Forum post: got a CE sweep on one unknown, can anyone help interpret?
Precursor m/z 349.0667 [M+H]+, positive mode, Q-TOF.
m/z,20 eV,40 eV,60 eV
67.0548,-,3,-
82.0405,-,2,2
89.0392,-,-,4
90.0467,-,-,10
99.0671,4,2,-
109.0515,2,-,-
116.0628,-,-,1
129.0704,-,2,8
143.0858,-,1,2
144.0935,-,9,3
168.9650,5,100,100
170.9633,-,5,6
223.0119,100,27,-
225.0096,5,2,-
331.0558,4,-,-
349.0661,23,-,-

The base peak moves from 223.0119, C11H12Br+, at the lowest energy to 168.9650, C7H6Br+, at the highest.
Annotated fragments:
223.0119 C11H12Br+, 168.9650 C7H6Br+
Which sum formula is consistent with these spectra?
C15H17BrN4O
Which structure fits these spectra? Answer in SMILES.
O=C(NCc1nnc[nH]1)C1(c2cccc(Br)c2)CCCC1
